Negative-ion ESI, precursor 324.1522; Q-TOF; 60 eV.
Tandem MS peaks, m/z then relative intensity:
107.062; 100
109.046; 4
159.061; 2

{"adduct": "[M-H]-", "neutral_mass": "325.1590", "candidate_formulas": "C10H23N5O7 (-0.8 ppm), C19H20FN3O (+1.3 ppm), C17H25FNO2P (-3.7 ppm), C11H19N9O3 (-4.9 ppm), C12H25FN3O4P (+8.6 ppm); 29 CHNOPSFCl formulas within 10 ppm", "formula": "C19H20FN3O", "smiles": "Cc1cc(NC(=O)N2CCC(=Cc3cccc(F)c3)CC2)ccn1"}
